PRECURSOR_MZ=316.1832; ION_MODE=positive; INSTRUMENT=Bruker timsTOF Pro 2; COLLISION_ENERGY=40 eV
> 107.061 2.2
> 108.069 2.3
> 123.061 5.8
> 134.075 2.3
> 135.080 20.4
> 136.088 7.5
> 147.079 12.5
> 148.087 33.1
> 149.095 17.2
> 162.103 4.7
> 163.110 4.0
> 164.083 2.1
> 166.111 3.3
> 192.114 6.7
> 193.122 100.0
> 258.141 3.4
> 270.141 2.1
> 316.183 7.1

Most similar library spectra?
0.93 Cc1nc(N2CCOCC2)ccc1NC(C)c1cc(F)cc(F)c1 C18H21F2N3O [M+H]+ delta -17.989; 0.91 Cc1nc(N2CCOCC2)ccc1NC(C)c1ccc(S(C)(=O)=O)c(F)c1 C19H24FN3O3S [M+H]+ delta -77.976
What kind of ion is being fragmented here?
[M+H]+
Neutral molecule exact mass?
315.1747
Formula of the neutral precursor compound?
C18H22FN3O
Can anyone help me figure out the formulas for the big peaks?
258.141 C15H17FN3+; 193.122 C10H15N3O+; 192.114 C10H14N3O+; 166.111 C9H14N2O+; 148.087 C8H10N3+; 123.061 C8H8F+
Annotation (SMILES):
Cc1nc(N2CCOCC2)ccc1NC(C)c1ccccc1F
